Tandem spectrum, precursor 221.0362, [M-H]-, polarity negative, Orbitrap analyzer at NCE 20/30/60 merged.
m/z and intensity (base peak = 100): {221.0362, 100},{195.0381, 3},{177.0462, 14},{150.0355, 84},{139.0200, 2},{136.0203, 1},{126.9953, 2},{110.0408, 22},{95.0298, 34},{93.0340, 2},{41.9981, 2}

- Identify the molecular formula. C10H7FN2O3
- Structure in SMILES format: O=C(O)c1nn(-c2ccc(F)cc2)cc1O
